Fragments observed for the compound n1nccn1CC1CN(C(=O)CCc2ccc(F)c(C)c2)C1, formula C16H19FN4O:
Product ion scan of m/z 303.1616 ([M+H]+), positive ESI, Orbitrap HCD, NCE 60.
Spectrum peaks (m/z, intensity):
41.0384,6 [C3H5+] 56.0492,20 [C3H6N+] 70.0396,10 [C2H4N3+] 70.0648,11 [C4H8N+] 71.0488,2 82.0396,4 [C3H4N3+] 103.0539,3 [C8H7+] 110.0708,3 [C5H8N3+] 115.0539,5 [C9H7+] 117.0695,6 [C9H9+] 122.0708,3 [C6H8N3+] 123.0600,100 [C8H8F+] 135.0601,4 [C9H8F+] 137.0757,22 [C9H10F+] 140.0815,10 143.0852,4 148.0679,3 [C10H9F+] 149.0759,3 [C10H10F+] 163.0915,5 206.0976,4 [C12H13FNO+]
